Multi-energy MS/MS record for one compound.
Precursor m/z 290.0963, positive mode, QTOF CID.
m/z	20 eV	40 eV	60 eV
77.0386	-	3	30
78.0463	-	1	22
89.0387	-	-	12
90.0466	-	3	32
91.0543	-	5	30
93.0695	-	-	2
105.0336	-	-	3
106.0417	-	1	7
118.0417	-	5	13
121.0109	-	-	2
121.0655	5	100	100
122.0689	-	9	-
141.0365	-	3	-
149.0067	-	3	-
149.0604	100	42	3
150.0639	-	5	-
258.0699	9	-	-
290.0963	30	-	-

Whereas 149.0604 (C9H9O2+) is the most intense fragment under gentle conditions, 121.0655 (C8H9O+) prevails under harsh ones.
ADDUCT: [M+H]+
FORMULA: C14H15N3O2S
SMILES: COC(=O)c1ccc(CSc2nnc(C3CC3)[nH]2)cc1
